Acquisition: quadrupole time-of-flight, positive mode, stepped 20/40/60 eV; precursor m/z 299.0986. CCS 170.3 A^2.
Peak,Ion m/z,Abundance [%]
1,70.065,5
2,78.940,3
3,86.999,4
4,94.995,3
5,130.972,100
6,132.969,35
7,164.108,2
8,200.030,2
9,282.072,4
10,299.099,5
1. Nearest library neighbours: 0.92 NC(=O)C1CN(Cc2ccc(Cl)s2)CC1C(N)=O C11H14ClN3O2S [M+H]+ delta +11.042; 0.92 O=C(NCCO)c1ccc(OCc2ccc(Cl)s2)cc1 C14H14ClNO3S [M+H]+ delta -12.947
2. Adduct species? [M+H]+
3. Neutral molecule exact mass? 298.0907
4. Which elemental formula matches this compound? C14H19ClN2OS
5. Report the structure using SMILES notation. N(CC=C)(Cc1ccc(Cl)s1)C(=O)CC1(N)CCC1
